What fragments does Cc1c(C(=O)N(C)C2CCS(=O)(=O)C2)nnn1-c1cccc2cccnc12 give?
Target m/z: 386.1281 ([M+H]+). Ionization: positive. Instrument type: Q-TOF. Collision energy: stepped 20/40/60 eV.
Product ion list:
TALL, >30%:
128.0500, 169.0764, 170.0832, 181.0767, 197.1052, 209.0716, 211.0865, 386.1293
MEDIUM, 5-30%:
119.0166, 129.0573, 144.0682, 155.0617, 171.0559, 196.0878, 197.0717, 211.1108, 237.0778, 237.1385, 239.1054, 358.1223
